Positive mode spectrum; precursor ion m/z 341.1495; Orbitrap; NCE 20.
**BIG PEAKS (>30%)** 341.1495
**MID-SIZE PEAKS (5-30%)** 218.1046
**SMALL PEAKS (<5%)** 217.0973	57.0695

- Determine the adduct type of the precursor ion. [M+H]+
- So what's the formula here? C19H20N2O4
- How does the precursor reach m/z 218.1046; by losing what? C7H7O2
- Annotation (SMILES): CCOc1ccc(-c2n[nH]c(C)c2Oc2cccc(OC)c2)c(O)c1
